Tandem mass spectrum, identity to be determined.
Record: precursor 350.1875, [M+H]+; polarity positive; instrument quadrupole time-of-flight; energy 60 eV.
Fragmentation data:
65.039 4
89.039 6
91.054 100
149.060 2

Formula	C21H23N3O2
Smiles	COCc1ccc(C(=O)N(C)Cc2cnn(Cc3ccccc3)c2)cc1
